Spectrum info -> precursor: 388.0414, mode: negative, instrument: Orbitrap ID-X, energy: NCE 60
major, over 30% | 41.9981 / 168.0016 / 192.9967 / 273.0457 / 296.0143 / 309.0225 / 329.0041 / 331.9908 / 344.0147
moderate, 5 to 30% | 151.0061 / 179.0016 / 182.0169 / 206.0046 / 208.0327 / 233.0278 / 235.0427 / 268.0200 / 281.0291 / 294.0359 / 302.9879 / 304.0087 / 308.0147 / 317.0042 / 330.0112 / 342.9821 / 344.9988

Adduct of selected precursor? [M-H]-
Formula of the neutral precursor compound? C19H14Cl2FN3O
Diagnostic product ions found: 41.9981 = cyanate
What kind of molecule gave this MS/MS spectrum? Alkaloids and derivatives > Harmala alkaloids
Structure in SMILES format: CC1Cc2c([nH]c3cc(Cl)c(F)cc23)C2(N1)C(=O)Nc1ccc(Cl)cc12
What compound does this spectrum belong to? Cipargamin
